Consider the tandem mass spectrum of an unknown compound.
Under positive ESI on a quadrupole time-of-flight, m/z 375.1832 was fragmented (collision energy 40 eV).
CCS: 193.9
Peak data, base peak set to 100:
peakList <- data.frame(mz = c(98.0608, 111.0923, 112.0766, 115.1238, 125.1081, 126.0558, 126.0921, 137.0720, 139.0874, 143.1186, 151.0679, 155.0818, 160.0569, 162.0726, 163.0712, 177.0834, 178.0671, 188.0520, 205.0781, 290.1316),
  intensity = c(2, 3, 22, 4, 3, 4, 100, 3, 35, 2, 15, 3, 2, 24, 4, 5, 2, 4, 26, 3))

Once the [M+H]+ adduct is accounted for, M = 375.1832 - 1.0073 = 374.1759 Da.
For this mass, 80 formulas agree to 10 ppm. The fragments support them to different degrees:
C12H23FN10OS -0.5 ppm, 96%
C19H23FN4O3 +1.3 ppm, 99%
C13H24FN8O2P +4.1 ppm, 97%
Coverage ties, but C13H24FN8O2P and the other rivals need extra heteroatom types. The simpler C19H23FN4O3 is right (+1.3 ppm; RDBE 10).
With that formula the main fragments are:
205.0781 C11H10FN2O+, loss of C8H14N2O2
188.0520 C11H7FNO+, loss of C8H17N3O2
177.0834 C10H10FN2+, loss of C9H14N2O3
151.0679 C8H8FN2+, loss of C11H16N2O3
126.0921 C7H12NO+, loss of C12H12FN3O2
115.1238 C6H15N2+, loss of C13H9FN2O3
112.0766 C6H10NO+, loss of C13H14FN3O2
Substructures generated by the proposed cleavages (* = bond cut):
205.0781 *CCc1nc(-c2ccc(F)c(C)c2)no1
126.0921 *CCN(C)C(=O)C(*)(C)C
112.0766 *CN(C)C(=O)C(*)(C)C
Thus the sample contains 4-{3-[3-(4-fluoro-3-methylphenyl)-1,2,4-oxadiazol-5-yl]propanoyl}-1,3,3-trimethylpiperazin-2-one (C19H23FN4O3), drawn as Cc1cc(-c2noc(CCC(=O)N3CCN(C)C(=O)C3(C)C)n2)ccc1F.
